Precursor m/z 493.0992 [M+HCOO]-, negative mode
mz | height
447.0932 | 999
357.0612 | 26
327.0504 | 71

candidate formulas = C21H20O11 (+1.0 ppm), C12H23Cl2F5N6S (+1.8 ppm), C23H20ClF3N2S (+4.9 ppm); 177 CHNOPSFCl formulas within 5 ppm
formula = C21H20O11
fragments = 447.0932 C21H19O11-; 327.0504 C17H11O7-
class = Phenylpropanoids and polyketides > Flavonoids > Flavonoid glycosides
smiles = O=c1cc(-c2ccc(O)c(O)c2)oc2c(C3OC(CO)C(O)C(O)C3O)c(O)cc(O)c12
name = Orientin
reported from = Passiflora incarnata, Vitex polygama, Trollius chinensis, Retama sphaerocarpa and 89 more
instrument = Orbitrap ID-X
collision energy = NCE 15%
